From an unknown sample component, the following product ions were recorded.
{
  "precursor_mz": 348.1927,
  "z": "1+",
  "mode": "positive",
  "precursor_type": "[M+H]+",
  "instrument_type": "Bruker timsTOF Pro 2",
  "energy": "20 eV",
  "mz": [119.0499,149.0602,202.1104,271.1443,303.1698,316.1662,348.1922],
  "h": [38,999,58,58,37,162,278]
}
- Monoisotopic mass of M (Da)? 347.1845
- Precursor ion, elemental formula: C18H26N3O4+
- Fragment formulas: 316.1662 C17H22N3O3+, 271.1443 C16H19N2O2+, 149.0602 C9H9O2+
- State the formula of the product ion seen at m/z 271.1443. C16H19N2O2+
- Which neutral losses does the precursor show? CH4O (methanol) to 316.1662
- Determine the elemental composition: C18H25N3O4
- Rings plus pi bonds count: 8
- What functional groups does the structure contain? amide; methoxy; tertiary amine; benzene ring; piperazine
- Can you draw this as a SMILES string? C1COCC1(C(N)=O)N1CCN(C(=O)c2ccccc2COC)CC1
